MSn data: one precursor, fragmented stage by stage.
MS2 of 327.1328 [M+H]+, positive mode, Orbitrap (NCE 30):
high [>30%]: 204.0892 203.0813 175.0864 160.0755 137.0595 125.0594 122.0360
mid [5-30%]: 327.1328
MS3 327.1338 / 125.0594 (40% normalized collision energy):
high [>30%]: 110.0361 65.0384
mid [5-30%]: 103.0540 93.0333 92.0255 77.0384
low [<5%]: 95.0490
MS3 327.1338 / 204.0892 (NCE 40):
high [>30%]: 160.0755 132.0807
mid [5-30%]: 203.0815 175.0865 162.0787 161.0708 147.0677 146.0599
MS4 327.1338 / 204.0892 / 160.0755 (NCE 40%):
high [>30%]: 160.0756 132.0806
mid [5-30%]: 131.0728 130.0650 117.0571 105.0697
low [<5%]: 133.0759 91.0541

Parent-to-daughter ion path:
C18H19N2O4+, minus C11H10N2O2 gives C7H9O2+
C18H19N2O4+, minus C7H7O2 gives C11H12N2O2+, minus CH2NO gives C10H10NO+
Empirical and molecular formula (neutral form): C18H18N2O4. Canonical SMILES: COc1ccccc1OCC(=O)Nc1ccc2c(c1)CC(=O)N2C.
